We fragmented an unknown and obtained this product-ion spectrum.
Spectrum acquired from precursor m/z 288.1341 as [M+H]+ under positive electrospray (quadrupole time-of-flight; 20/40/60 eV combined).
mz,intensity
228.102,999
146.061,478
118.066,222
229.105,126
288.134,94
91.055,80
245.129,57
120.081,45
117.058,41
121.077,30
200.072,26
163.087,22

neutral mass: 287.1270
precursor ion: C15H18N3O3+
diagnostic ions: 91.055 = benzyl/tropylium
formula: C15H17N3O3
groups: amide, imide, urea, benzene ring
smiles: N(C(=O)C1CCC1)c1ccc(C2CC(=O)NC(=O)N2)cc1
name: N-[4-(2,6-dioxo-1,3-diazinan-4-yl)phenyl]cyclobutanecarboxamide
